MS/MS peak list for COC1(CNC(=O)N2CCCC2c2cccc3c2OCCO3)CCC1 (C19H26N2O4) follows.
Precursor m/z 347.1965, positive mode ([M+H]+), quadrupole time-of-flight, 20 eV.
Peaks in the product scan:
    315.1702 : 999 C18H23N2O3+
    347.1968 : 725 C19H27N2O4+
    163.0395 : 458
    232.0974 : 419 C13H14NO3+
    189.0916 : 57 C12H13O2+
    206.1181 : 36 C12H16NO2+
    149.0606 : 33 C9H9O2+
    116.1078 : 22 C6H14NO+
Collision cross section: 179.2
